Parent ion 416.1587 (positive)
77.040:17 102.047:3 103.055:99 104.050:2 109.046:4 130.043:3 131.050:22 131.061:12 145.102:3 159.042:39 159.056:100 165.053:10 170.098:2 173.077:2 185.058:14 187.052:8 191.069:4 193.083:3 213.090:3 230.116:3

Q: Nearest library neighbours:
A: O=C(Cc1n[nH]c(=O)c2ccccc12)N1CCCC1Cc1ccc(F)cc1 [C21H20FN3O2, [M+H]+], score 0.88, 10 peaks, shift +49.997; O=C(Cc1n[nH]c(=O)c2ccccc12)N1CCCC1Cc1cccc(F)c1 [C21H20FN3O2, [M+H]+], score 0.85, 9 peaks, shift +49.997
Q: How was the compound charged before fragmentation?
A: [M+H]+
Q: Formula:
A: C22H20F3N3O2
Q: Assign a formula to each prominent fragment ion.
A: 230.116 C12H15F3N+, 187.052 C10H7N2O2+, 185.058 C10H8F3+, 159.042 C8H6F3+, 131.061 C8H7N2+
Q: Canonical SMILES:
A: O=C(Cc1n[nH]c(=O)c2ccccc12)N1CCCC(c2cccc(C(F)(F)F)c2)C1
Q: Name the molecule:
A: 4-(2-oxo-2-{3-[3-(trifluoromethyl)phenyl]piperidin-1-yl}ethyl)-1,2-dihydrophthalazin-1-one
Q: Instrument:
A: Bruker timsTOF Pro 2
Q: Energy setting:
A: 60 eV
Q: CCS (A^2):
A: 275.3
